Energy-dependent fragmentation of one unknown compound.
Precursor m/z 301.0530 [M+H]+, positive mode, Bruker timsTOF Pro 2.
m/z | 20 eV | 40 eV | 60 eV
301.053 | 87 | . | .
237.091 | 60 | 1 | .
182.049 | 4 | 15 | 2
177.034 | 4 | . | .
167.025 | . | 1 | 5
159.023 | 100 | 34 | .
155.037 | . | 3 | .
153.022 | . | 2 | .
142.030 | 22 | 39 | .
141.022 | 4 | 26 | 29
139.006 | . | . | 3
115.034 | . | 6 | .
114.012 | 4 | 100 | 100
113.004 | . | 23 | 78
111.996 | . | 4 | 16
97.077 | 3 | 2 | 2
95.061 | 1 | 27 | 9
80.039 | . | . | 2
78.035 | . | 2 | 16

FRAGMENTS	159.023 C5H7N2O2S+; 95.061 C5H7N2+; 78.035 C5H4N+
FORMULA	C11H13ClN4O2S
SMILES	Cc1nc(S(=O)(=O)N(C)c2ccc(Cl)cn2)cn1C
